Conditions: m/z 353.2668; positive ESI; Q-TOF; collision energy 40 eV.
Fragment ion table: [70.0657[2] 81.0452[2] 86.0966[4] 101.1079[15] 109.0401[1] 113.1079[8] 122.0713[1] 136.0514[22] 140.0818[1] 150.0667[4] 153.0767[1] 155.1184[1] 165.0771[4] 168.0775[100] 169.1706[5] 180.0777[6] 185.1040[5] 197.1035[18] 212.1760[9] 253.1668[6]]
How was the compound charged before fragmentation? [M+H]+. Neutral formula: C17H32N6O2. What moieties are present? methoxy, tertiary amine, urea, piperazine, pyrazole. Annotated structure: COCCn1cc(NC(=O)NCC(C(C)C)N2CCN(C)CC2)cn1.
